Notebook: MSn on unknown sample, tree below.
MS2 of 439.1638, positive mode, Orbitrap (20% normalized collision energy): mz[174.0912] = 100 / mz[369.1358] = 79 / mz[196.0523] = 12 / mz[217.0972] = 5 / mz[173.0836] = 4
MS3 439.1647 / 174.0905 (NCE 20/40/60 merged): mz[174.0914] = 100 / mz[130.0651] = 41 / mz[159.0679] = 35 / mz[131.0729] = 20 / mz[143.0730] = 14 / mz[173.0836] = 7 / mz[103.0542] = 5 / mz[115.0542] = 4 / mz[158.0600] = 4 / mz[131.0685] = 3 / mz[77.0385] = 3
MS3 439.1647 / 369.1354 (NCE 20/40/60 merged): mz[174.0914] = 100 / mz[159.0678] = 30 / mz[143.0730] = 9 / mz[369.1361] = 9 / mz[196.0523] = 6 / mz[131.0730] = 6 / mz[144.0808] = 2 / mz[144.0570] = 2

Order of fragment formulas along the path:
C22H24ClN6O2+, minus C11H12ClN5O gives C11H12NO+
ADDUCT	[M+H]+
FORMULA	C22H23ClN6O2
SMILES	COc1ccc2[nH]cc(CCNC(=O)CC(Cn3cnnn3)c3ccc(Cl)cc3)c2c1
